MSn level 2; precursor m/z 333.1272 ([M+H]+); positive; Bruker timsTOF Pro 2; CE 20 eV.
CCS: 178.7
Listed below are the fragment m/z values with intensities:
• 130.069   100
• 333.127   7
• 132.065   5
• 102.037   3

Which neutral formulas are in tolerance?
C25H16O (-0.6 ppm), C17H20N2O3S (+1.4 ppm), C19H21ClO3 (+6.0 ppm), C14H24N2O3S2 (-8.8 ppm); 72 CHNOPSFCl formulas within 10 ppm
Formula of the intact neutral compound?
C17H20N2O3S
Which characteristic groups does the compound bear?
ester, tertiary amine, thioether, benzene ring
Elucidated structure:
Cc1nc(C(=O)OCCN2CCSCC2)c(-c2ccccc2)o1
